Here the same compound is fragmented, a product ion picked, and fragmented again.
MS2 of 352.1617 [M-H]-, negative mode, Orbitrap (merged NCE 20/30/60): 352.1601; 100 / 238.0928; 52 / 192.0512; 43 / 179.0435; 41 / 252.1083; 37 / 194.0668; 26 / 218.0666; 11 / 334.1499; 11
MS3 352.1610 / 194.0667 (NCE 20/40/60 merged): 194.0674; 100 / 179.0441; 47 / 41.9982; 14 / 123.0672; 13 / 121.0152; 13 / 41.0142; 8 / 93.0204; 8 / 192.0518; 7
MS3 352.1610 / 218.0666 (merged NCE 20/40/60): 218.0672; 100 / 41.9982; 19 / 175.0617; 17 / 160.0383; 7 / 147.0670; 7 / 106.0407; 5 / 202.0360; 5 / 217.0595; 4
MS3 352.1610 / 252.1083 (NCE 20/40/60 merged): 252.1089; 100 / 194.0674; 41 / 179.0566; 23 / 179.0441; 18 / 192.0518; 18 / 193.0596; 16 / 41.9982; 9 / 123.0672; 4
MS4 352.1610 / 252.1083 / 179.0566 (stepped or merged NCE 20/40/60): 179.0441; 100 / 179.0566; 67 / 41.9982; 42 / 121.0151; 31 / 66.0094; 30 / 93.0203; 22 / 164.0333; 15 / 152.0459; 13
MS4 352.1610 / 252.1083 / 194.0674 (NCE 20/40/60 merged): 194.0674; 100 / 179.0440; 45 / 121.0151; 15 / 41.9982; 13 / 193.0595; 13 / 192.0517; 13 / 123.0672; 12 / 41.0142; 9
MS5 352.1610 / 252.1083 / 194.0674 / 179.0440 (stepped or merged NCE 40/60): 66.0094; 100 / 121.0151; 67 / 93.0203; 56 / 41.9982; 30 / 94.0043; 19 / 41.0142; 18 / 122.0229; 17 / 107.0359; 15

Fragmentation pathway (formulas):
C15H22N5O5-, minus C6H14O3 gives C9H8N5O2-
C15H22N5O5-, minus C5H8O2 gives C10H14N5O3-, minus C3H7NO gives C7H7N4O2-
C15H22N5O5-, minus C5H8O2 gives C10H14N5O3-, minus C3H6O gives C7H8N5O2-, minus CH3 gives C6H5N5O2-
{"formula": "C15H23N5O5", "name": "7-(3-(allyloxy)-2-hydroxypropyl)-8-((2-hydroxypropyl)amino)-3-methyl-1H-purine-2,6(3H,7H)-dione", "smiles": "C=CCOCC(O)Cn1c(NCC(C)O)nc2c1c(=O)[nH]c(=O)n2C"}
